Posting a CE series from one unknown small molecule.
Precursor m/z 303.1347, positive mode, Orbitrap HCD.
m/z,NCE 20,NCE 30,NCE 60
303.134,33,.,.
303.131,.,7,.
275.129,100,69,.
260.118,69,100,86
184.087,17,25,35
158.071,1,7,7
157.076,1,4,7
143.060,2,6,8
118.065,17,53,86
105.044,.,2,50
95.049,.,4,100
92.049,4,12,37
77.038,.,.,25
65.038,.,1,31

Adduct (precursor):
[M+H]+
What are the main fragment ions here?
77.038 C6H5+
Chemical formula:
C17H14N6
SMILES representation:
Cc1c(-c2nnnn2-c2ccccc2)cnn1-c1ccccc1
Assigned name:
5-(5-methyl-1-phenyl-1H-pyrazol-4-yl)-1-phenyl-1H-tetraazole
